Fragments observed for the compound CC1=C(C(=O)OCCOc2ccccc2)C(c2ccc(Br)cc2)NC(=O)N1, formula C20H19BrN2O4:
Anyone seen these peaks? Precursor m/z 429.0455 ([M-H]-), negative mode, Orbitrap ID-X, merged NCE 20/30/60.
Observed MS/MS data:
41.998, 10
93.034, 100
262.982, 4
290.976, 6
429.044, 22
